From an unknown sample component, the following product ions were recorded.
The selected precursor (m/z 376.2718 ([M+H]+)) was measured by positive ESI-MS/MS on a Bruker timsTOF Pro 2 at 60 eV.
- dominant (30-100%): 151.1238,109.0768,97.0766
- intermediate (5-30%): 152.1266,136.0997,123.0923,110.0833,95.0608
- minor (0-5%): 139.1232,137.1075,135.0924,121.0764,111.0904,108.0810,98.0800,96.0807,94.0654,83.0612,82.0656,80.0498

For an [M+H]+ ion, the uncharged species has mass 376.2718 - 1.0073 = 375.2645 Da.
Elemental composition C20H33N5O2 (+2.9 ppm, RDBE 7), picked from 14 formulas within 10 ppm.
Subformula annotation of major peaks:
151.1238 C9H15N2+, loss of C11H19N3O2
123.0923 C7H11N2+, loss of C13H23N3O2
109.0768 C6H9N2+, loss of C14H25N3O2
97.0766 C5H9N2+, loss of C15H25N3O2
95.0608 C5H7N2+, loss of C15H27N3O2
Interpreted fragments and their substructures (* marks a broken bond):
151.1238 *Cc1cn(C)nc1C(C)(C)C
97.0766 *Cc1cn(C)nc1*
95.0608 *Cc1cn(C)nc1*
So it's CC(C)c1noc(C(NCc2cn(C)nc2C(C)(C)C)C2CCOCC2)n1, which fits C20H33N5O2.
